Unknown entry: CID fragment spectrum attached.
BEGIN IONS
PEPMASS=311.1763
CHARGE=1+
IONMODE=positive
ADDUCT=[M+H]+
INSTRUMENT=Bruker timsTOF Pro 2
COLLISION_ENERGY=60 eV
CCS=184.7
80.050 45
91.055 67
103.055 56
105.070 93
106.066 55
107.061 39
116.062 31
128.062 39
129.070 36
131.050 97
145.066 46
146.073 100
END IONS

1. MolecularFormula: C19H22N2O2
2. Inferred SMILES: COc1cc(C2(C(=O)NC(C)c3ccncc3)CC2)ccc1C
3. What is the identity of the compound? 1-(3-methoxy-4-methylphenyl)-N-[1-(pyridin-4-yl)ethyl]cyclopropane-1-carboxamide
